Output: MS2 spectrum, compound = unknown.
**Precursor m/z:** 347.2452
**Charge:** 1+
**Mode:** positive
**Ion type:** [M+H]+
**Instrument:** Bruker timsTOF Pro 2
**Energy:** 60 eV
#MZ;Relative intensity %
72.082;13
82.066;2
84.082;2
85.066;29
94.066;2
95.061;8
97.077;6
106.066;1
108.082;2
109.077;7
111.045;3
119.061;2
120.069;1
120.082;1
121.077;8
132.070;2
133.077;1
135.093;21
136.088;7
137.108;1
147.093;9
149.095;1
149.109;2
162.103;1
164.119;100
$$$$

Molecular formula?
C19H30N4O2
Any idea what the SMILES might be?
CC1CCOC1C(=O)N1CCCC(c2[nH]ncc2CN2CCCC2)C1
